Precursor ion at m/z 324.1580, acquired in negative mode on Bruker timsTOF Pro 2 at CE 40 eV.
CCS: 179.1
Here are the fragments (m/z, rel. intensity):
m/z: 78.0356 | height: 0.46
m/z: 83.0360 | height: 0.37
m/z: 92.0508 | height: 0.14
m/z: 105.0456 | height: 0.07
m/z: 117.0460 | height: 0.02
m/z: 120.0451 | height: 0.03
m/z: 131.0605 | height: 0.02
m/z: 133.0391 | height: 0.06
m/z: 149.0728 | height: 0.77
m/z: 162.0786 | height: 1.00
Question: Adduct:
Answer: [M-H]-
Question: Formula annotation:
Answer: C16H19N7O
Question: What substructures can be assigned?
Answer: amide; aniline nitrogen; pyridine; pyrimidine
Question: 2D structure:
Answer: Cc1nc2ncnn2c(NCCC(=O)NCc2ccncc2)c1C
Question: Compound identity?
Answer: 3-({5,6-dimethyl-[1,2,4]triazolo[1,5-a]pyrimidin-7-yl}amino)-N-[(pyridin-4-yl)methyl]propanamide
